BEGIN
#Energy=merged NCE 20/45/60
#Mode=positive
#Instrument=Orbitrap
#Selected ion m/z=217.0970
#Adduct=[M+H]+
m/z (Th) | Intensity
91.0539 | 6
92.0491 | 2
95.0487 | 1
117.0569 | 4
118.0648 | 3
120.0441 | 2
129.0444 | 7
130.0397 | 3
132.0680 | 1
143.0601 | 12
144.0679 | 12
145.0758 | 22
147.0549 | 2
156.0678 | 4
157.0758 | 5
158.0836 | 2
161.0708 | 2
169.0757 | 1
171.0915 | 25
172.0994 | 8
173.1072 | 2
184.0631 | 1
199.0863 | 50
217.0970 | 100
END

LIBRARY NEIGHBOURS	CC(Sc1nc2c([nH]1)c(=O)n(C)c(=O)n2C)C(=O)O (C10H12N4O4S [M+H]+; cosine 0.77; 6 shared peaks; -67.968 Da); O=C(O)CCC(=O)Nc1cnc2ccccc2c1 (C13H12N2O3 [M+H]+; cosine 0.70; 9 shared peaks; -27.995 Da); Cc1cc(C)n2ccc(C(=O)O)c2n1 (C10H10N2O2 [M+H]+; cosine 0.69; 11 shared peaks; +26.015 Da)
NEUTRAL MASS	216.0899
FORMULA	C12H12N2O2
FRAGMENTS	199.0863 C12H11N2O+; 172.0994 C11H12N2+; 171.0915 C11H11N2+; 157.0758 C10H9N2+; 145.0758 C9H9N2+; 144.0679 C9H8N2+; 143.0601 C9H7N2+; 129.0444 C8H5N2+
SMILES	O=C(O)C(C)Cc1cnc2ccccc2n1
NAME	2-methyl-3-(quinoxalin-2-yl)propanoic acid
